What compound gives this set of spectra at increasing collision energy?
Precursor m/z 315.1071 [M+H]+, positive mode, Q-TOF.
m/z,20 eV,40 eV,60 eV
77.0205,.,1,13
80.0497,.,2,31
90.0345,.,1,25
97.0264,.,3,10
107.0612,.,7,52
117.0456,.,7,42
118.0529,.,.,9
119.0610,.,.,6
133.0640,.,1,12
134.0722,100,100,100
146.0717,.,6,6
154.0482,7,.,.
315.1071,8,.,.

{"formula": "C13H13F3N4O2", "smiles": "O=C(CCC(F)(F)F)NCC(=O)Nc1ccc2c[nH]nc2c1"}
